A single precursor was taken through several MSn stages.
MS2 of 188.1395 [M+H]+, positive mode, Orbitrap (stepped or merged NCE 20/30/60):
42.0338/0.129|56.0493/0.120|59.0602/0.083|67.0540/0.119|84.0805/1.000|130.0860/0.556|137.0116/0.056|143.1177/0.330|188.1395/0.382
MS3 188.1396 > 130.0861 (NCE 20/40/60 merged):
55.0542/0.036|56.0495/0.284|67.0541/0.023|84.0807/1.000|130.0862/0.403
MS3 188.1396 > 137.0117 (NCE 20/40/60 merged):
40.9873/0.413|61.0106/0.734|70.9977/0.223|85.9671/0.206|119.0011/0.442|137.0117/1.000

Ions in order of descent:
C8H18N3O2+ -(C2H6N2)-> C6H12NO2+
FORMULA: C8H17N3O2
CLASS: Amino acids, peptides, and analogues
SMILES: CC(N)=NCCCCC(N)C(=O)O
